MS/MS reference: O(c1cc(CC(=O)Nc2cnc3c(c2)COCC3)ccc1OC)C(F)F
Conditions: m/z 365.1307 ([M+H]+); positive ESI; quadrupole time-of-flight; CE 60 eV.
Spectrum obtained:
93.0580 / 18, 94.0652 / 14 "C6H8N+",
105.0340 / 16 "C7H5O+", 120.0684 / 22 "C7H8N2+",
121.0653 / 19 "C8H9O+", 121.0764 / 100 "C7H9N2+",
137.0603 / 19, 147.0556 / 30 "C8H7N2O+",
150.0792 / 28 "C8H10N2O+", 151.0866 / 24 "C8H11N2O+",
177.0666 / 14, 187.0572 / 16 "C9H9F2O2+"
CCS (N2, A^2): 186.6
